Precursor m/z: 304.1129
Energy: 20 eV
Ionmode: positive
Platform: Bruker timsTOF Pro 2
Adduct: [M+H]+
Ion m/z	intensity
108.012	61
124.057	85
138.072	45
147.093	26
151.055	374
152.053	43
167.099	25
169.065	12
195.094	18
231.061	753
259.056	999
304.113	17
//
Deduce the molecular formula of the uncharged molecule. C12H18FN3O3S
Structure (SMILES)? Cc1ccc(F)c(NC(=O)CN(C)S(=O)(=O)N(C)C)c1
Name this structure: 2-[(dimethylsulfamoyl)(methyl)amino]-N-(2-fluoro-5-methylphenyl)acetamide
